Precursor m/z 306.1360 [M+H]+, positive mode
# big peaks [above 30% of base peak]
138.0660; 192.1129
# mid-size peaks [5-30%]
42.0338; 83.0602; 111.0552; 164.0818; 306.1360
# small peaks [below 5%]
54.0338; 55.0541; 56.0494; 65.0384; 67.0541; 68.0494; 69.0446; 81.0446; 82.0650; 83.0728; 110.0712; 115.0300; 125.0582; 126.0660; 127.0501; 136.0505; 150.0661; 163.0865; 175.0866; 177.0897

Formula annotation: C14H16FN5O2. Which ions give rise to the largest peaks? 192.1129 C10H14N3O+; 138.0660 C6H8N3O+; 111.0552 C5H7N2O+. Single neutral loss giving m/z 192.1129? C4H3FN2O. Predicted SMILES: Cn1ccnc(N2CCC(Oc3ncc(F)cn3)CC2)c1=O. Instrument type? Orbitrap ID-X, MSn scans merged into one pseudo-MS2. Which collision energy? merged NCE 15/20/40/60.
